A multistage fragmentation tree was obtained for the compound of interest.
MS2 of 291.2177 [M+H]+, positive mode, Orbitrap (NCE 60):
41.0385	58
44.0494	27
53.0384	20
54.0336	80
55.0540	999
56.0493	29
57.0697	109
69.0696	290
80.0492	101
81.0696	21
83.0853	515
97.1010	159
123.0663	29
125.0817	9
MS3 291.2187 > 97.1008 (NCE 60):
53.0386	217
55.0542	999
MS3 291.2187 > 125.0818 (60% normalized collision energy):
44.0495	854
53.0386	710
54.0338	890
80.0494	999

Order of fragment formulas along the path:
C16H27N4O+ -(C9H14N4O)-> C7H13+
C16H27N4O+ -(C11H18O)-> C5H9N4+
Q: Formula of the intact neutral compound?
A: C16H26N4O
Q: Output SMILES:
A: C1Cn2nncc2CN1C(=O)C(CC)C1CCC(C)CC1
